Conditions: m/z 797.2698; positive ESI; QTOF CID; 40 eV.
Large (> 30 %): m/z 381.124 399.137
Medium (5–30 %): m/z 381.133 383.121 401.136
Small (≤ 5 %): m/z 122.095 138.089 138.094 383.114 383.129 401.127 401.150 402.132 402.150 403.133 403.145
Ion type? [2M+H]+. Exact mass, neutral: 398.1300. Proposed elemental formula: C21H22N2O4S. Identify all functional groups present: amide; alcohol; sulfonamide; benzene ring; pyrrolidine. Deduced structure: O=C(Nc1ccccc1)c1ccc(S(=O)(=O)N2CC3CC4CC3C2C4O)cc1.
